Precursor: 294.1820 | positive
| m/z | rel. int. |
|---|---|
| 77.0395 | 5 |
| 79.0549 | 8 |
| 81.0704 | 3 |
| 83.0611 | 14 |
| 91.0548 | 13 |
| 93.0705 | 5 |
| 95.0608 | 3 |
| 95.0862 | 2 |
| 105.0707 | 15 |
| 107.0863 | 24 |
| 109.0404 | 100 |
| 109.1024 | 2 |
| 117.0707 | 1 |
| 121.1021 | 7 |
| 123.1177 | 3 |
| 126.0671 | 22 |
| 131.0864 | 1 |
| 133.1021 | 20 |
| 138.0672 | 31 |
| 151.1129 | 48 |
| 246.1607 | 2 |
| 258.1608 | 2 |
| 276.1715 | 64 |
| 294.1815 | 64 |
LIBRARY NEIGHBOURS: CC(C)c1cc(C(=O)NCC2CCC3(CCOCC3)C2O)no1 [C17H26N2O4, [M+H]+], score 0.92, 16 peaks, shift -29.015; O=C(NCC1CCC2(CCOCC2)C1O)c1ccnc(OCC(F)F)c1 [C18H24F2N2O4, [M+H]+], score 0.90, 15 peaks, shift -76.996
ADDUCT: [M+H]+
FORMULA: C15H23N3O3
NEUTRAL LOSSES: H2O (water) to 276.1715
SMILES: Cn1nccc1C(=O)NCC1CCC2(CCOCC2)C1O
INSTRUMENT: Bruker timsTOF Pro 2
COLLISION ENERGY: 20/40/60 eV combined
CCS: 177.3
